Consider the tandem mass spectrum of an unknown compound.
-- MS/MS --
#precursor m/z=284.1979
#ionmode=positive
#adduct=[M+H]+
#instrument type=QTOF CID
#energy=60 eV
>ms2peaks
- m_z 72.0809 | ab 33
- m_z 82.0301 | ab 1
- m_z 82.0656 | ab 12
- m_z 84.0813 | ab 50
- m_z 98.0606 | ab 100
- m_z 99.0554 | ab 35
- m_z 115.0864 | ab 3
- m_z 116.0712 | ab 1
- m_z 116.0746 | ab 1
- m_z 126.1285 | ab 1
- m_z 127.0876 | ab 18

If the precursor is [M+H]+, then M = 284.1979 - 1.0073 = 283.1906 Da.
Accurate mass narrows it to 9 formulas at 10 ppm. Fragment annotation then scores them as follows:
C14H25N3O3 +3.6 ppm, 99%
C12H22FN7 -5.1 ppm, 92%
C8H26N7O2P +7.3 ppm, 35%
C9H23F2N7O -9.2 ppm, 35%
The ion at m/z 127.0876 discriminates the candidates: C14H25N3O3 gives C6H11N2O+, while C12H22FN7 offers no subformula.
best_formula=C14H25N3O3 ppm_error=+3.6 rdbe=4
Annotated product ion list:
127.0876 C6H11N2O+, loss of C8H15NO2
99.0554 C4H7N2O+, loss of C10H19NO2
98.0606 C5H8NO+, loss of C9H18N2O2
84.0813 C5H10N+, loss of C9H16N2O3; tetrahydropyridinium (piperidine type)
72.0809 C4H10N+, loss of C10H16N2O3
Substructure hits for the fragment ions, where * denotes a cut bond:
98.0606 *C(=O)N1CCCC1
84.0813 *C1CCN(*)CC1
72.0809 *N1CCCC1
Final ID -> CC(C)OC(=O)N1CCC(NC(=O)N2CCCC2)CC1 | C14H25N3O3
